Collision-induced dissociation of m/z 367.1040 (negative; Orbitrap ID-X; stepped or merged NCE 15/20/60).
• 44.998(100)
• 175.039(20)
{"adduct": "[M+HCOO]-", "neutral_mass": "322.1053", "formula": "C16H18O7", "fragments": "44.998 CHO2-", "smiles": "Cc1cc(=O)oc2cc(OC3OC(C)C(O)C(O)C3O)ccc12", "name": "4-Methylumbelliferyl-alpha-L-rhamnopyranoside"}
